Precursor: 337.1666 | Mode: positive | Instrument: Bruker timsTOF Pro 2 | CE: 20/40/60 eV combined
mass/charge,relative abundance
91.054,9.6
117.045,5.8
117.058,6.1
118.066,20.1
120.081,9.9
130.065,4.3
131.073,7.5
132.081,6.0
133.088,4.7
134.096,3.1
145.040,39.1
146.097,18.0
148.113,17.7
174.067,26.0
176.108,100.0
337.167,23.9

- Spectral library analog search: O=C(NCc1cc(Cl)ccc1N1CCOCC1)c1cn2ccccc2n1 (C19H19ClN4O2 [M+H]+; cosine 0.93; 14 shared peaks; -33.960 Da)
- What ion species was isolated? [M+H]+
- Formulas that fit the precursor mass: C19H20N4O2 (+2.1 ppm), C17H25N2O3P (-2.8 ppm), C13H24F4O5 (+9.9 ppm); 44 CHNOPSFCl formulas within 10 ppm
- Deduce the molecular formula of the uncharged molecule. C19H20N4O2
- Which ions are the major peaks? 176.108 C11H14NO+, 174.067 C9H8N3O+, 145.040 C8H5N2O+
- Substructure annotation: amide; aniline nitrogen; benzene ring; pyridine; morpholine; imidazole
- Candidate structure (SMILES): O=C(NCc1ccccc1N1CCOCC1)c1cn2ccccc2n1
